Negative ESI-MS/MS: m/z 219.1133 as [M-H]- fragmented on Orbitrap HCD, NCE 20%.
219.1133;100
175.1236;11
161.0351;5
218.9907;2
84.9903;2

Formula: C12H16N2O2
Precursor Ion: C12H15N2O2-
Fragments: 175.1236 C11H15N2-, 161.0351 C8H5N2O2-
Neutral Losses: CO2 (carbon dioxide) to 175.1236
Smiles: CC1CCCN(c2cc(C(=O)O)ccn2)C1
